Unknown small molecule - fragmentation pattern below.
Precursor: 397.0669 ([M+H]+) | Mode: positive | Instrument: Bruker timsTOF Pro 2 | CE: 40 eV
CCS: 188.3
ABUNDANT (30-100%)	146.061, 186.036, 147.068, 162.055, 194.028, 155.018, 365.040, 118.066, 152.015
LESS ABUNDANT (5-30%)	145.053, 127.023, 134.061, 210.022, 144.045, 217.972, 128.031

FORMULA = C17H14F2N2O5S
SMILES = C1CC(=O)Nc2ccc(S(=O)(=O)Nc3cc(C(=O)OC)c(F)cc3F)cc21
